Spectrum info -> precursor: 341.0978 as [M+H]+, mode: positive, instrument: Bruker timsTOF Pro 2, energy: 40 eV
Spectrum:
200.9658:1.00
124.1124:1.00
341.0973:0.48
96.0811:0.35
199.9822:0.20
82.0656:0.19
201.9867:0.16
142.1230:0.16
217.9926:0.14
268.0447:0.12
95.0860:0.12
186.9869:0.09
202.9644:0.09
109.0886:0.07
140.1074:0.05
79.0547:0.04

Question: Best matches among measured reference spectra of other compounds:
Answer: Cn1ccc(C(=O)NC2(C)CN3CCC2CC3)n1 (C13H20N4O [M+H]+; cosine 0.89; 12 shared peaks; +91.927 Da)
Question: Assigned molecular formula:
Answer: C14H21BrN4O
Question: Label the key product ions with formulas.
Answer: 200.9658 C6H6BrN2O+; 124.1124 C8H14N+; 96.0811 C6H10N+
Question: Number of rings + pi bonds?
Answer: 6
Question: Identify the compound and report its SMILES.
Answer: Cc1c(Br)c(C(=O)NC2(C)CN3CCC2CC3)nn1C
Question: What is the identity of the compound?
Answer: 4-bromo-1,5-dimethyl-N-{3-methyl-1-azabicyclo[2.2.2]octan-3-yl}-1H-pyrazole-3-carboxamide
